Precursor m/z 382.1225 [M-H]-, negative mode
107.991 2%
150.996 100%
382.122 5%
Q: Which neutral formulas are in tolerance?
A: C20H21N3O3S (-1.5 ppm), C18H15F2N7O (-2.2 ppm), C20H19ClFN5 (-4.0 ppm), C17H22FN3O4S (-4.5 ppm); 58 CHNOPSFCl formulas within 5 ppm
Q: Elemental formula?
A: C20H21N3O3S
Q: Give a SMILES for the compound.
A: O=C(NCCn1cnc2ccsc2c1=O)C1(c2ccccc2)CCOCC1
Q: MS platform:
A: Orbitrap ID-X
Q: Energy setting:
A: stepped or merged NCE 20/30/60
